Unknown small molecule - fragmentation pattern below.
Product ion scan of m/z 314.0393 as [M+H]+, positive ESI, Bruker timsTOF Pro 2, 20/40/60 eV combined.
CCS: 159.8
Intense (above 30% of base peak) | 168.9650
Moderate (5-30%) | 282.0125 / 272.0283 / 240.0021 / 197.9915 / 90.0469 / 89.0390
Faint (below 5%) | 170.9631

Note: [M+H]+ assumed; M = 314.0393 - 1.0073 = 313.0320 Da.
Allowing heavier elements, C13H16BrNO3 fits at +2.1 ppm (RDBE 6).
What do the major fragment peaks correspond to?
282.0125 C12H13BrNO2+, loss of methanol (CH4O)
272.0283 C11H15BrNO2+, loss of ketene (C2H2O)
240.0021 C10H11BrNO+, loss of C3H6O2
197.9915 C8H9BrN+, loss of C5H8O3
168.9650 C7H6Br+, loss of C6H11NO3
90.0469 C7H6+, loss of C6H11BrNO3
89.0390 C7H5+, loss of C6H12BrNO3
Bond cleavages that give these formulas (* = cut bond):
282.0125 *C(=O)CCN(Cc1cccc(Br)c1)C(C)=O
272.0283 *N(CCC(=O)OC)Cc1cccc(Br)c1
240.0021 *CN(Cc1cccc(Br)c1)C(C)=O
197.9915 *CN(*)Cc1cccc(Br)c1
Formula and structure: C13H16BrNO3; COC(=O)CCN(Cc1cccc(Br)c1)C(C)=O
